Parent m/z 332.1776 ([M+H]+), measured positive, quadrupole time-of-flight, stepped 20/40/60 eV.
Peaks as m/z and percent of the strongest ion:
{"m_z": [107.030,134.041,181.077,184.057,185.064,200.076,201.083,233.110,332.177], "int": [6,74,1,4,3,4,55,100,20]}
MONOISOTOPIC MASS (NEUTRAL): 331.1696
Peak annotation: 233.110 C13H14FN2O+, 201.083 C12H10FN2+, 134.041 C8H5FN+
From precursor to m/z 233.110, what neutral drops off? C5H9NO
MolecularFormula: C18H22FN3O2
SMILES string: COC1CC(C(=O)N2CCCC2)N(Cc2ccc(F)cc2C#N)C1
